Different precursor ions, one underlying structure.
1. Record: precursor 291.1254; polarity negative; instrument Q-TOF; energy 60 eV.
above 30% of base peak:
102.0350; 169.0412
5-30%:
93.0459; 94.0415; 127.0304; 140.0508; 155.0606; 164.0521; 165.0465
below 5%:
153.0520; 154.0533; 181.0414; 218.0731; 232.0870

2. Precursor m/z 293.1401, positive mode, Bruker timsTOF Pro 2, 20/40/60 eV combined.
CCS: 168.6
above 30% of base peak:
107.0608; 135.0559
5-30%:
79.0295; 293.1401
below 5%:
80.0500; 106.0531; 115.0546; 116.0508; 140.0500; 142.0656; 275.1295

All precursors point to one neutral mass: 292.1327 from 291.1254 as [M-H]-; 292.1328 from 293.1401 as [M+H]+.
Q: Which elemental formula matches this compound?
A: C17H16N4O
Q: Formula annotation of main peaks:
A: from the [M+H]+ precursor, 135.0559 C7H7N2O+; 115.0546 C9H7+; 107.0608 C6H7N2+; 80.0500 C5H6N+; 79.0295 C4H3N2+
Q: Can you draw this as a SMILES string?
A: C1CC1(NC(=O)CCc1cnccn1)c1cccc(C#N)c1
